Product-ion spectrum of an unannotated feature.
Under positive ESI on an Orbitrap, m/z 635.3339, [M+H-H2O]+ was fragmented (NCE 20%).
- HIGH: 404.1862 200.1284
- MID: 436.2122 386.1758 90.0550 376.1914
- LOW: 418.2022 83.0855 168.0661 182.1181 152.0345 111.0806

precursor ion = C36H47N2O8+
formula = C36H48N2O9
class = Organic acids and derivatives > Carboxylic acids and derivatives
groups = ester; amide; lactam; ketone; alcohol; methoxy
smiles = COC1C=CC=CC=CCC(OC(=O)C(C)NC(=O)C2CCCCC2)C(C)C(O)C(C)=CCCC2=C(O)C(=O)C=C(NC(=O)C1)C2=O
name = Hydroxymycotrienin A
